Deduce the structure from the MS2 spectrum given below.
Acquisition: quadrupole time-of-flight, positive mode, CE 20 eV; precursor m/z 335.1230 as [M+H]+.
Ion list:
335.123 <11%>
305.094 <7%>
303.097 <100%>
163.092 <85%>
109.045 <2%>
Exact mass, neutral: 334.1151. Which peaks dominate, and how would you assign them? 303.097 C16H16FN2OS+; 163.092 C11H12F+. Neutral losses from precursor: CH4O (methanol) to 303.097. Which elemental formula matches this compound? C17H19FN2O2S. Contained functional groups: amide; methoxy; benzene ring; thiazole; aryl fluoride. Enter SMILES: COCc1csc(NC(=O)C2(c3ccc(F)cc3)CCCC2)n1.
